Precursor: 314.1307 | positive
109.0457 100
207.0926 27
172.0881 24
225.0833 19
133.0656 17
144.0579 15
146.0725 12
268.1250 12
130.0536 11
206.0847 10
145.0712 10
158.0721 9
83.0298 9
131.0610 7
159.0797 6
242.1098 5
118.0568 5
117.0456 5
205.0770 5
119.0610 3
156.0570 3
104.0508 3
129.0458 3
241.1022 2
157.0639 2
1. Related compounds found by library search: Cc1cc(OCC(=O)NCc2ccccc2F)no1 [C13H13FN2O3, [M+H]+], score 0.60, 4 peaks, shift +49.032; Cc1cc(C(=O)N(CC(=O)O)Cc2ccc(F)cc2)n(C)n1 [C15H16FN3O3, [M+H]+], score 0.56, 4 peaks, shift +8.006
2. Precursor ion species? [M+H]+
3. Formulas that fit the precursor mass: C9H18ClF2N7O (+1.5 ppm), C17H16FN3O2 (+2.5 ppm), C12H14F3N7 (-9.1 ppm); 36 CHNOPSFCl formulas within 10 ppm
4. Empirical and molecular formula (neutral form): C17H16FN3O2
5. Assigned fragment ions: 268.1250 C16H15FN3+; 242.1098 C14H13FN3+; 225.0833 C14H10FN2+; 109.0457 C7H6F+
6. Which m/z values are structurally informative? 109.0457 = fluorobenzyl
7. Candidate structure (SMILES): c12ccc(NC(=O)C(C)O)cc1nc(Cc1ccccc1F)[nH]2
8. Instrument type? Bruker timsTOF Pro 2
9. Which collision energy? 60 eV
10. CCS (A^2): 179.4
